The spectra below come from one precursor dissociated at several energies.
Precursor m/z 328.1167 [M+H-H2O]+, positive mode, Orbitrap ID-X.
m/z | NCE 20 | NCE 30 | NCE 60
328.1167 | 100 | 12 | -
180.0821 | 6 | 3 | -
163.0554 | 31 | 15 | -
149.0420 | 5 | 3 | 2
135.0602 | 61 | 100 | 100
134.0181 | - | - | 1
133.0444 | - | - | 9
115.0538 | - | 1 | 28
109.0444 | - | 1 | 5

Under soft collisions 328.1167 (C19H19FNOS+) leads; under hard collisions 135.0602 (C9H8F+) leads.
{"fragments": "163.0554 C10H8FO+; 135.0602 C9H8F+; 115.0538 C9H7+", "formula": "C19H20FNO2S", "name": "1-(4-fluorophenyl)-N-[(4-hydroxy-4,5,6,7-tetrahydro-1-benzothiophen-4-yl)methyl]cyclopropane-1-carboxamide", "smiles": "O=C(NCC1(O)CCCc2sccc21)C1(c2ccc(F)cc2)CC1"}
